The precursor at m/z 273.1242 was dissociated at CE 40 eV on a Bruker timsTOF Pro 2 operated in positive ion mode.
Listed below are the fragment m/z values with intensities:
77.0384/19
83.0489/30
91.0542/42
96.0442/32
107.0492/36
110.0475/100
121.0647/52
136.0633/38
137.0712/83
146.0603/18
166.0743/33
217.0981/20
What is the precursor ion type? [M+H-H2O]+. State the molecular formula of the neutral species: C15H18N2O4. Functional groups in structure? alcohol, benzene ring. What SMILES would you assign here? OCc1ccc(OCc2nnc(C3CCCOC3)o2)cc1.
